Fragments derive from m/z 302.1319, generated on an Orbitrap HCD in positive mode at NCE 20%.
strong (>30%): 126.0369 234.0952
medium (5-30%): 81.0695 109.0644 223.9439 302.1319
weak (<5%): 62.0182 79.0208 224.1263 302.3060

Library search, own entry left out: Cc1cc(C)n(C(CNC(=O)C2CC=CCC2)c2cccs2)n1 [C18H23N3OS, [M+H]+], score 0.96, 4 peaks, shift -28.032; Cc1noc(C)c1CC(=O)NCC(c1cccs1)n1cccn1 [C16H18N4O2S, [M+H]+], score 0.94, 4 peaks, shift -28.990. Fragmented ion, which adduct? [M+H]+. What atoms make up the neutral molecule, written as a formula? C16H19N3OS. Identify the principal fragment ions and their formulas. 234.0952 C13H16NOS+, 126.0369 C6H8NS+, 109.0644 C7H9O+, 81.0695 C6H9+. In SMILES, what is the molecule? O=C(NCC(c1ccsc1)n1cccn1)C1CC=CCC1.
